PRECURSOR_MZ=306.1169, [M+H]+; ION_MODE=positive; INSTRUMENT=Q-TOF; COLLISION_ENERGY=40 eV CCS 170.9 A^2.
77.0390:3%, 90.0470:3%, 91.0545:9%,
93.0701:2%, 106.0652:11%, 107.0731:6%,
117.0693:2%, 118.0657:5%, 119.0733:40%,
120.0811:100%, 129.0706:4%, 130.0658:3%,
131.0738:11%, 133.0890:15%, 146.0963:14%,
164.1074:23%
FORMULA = C16H19NO3S
PRECURSOR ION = C16H20NO3S+
DIAGNOSTIC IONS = 91.0545 = benzyl/tropylium
GROUPS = sulfone, alcohol, aniline nitrogen, benzene ring
SMILES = O=S(=O)(Cc1cccc(NCCCO)c1)c1ccccc1
NAME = 3-({3-[(benzenesulfonyl)methyl]phenyl}amino)propan-1-ol
